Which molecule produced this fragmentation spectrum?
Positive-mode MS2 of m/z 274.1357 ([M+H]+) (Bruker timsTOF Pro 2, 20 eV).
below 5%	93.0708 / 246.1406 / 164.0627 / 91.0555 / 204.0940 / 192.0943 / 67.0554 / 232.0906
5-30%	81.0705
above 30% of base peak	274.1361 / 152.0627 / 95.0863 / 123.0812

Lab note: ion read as [M+H]+, so M = 274.1357 - 1.0073 = 273.1284 Da.
Of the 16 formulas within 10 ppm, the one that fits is C15H16FN3O (+2.5 ppm, RDBE 9).
Going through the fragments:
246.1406 C14H17FN3+, loss of carbon monoxide (CO)
152.0627 C7H7FN3+, loss of C8H10O
123.0812 C8H11O+, loss of C7H6FN3
95.0863 C7H11+, loss of C8H6FN3O
81.0705 C6H9+, loss of C9H8FN3O
Fragment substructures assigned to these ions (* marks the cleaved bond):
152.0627 *Nc1n[nH]c2cc(F)ccc12
123.0812 *C(=O)C(C1CC1)C1CC1
95.0863 *C(C1CC1)C1CC1
The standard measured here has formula C15H16FN3O and structure O=C(Nc1n[nH]c2cc(F)ccc12)C(C1CC1)C1CC1.
